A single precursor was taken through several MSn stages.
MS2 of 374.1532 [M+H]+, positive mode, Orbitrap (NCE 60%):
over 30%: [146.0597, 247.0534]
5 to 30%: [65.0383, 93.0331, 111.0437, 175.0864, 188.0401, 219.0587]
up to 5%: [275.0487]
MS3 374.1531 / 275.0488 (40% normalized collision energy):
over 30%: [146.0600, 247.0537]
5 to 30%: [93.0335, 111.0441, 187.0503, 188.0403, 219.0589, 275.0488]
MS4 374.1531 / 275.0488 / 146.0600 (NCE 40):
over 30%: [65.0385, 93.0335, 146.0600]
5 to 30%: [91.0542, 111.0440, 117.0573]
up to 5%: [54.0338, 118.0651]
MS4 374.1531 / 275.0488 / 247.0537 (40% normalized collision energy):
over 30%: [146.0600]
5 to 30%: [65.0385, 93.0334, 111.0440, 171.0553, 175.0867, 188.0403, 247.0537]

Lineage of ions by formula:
C19H24N3O3S+, minus C6H13N gives C13H11N2O3S+, minus CO gives C12H11N2O2S+
Question: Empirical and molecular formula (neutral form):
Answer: C19H23N3O3S
Question: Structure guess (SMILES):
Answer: C1CCCCC1NC(=O)CSc1nccn(-c2ccccc2OC)c1=O
